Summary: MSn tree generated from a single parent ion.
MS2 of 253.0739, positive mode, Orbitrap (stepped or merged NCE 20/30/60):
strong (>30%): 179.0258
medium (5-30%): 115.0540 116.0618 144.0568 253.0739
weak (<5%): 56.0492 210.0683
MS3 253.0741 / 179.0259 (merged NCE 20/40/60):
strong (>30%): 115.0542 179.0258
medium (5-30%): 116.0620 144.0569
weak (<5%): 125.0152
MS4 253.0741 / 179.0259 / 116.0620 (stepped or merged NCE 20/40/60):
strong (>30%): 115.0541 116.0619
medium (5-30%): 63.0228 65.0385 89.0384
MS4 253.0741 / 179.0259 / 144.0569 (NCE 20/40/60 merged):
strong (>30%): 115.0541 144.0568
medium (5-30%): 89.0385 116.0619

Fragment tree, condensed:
C12H14ClN2O2+, minus C2H6N2O gives C10H8ClO+, minus CClO gives C9H8+
C12H14ClN2O2+, minus C2H6N2O gives C10H8ClO+, minus Cl gives C10H8O+
Adduct: [M+H]+
Formula: C12H13ClN2O2
Name: 4-chloro-9,10-dimethyl-8-oxa-10,12-diazatricyclo[7.3.1.0,2,7]trideca-2,4,6-trien-11-one
Smiles: C12(C)CC(NC(=O)N1C)c1cc(Cl)ccc1O2
